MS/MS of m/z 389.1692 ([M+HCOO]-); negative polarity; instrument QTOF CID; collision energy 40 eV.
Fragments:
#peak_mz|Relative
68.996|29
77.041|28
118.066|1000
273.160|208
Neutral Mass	344.1712
Precursor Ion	C18H24F3N2O4-
Fragments	273.160 C16H21N2O2-, 118.066 C8H8N-
Formula	C17H23F3N2O2
Rdbe	6
Groups	alcohol; urea; benzene ring; trifluoromethyl
Smiles	CC(NC(=O)NC1CCC(CO)CC1)(c1ccccc1)C(F)(F)F
Name	3-[(1r,4r)-4-(hydroxymethyl)cyclohexyl]-1-(1,1,1-trifluoro-2-phenylpropan-2-yl)urea
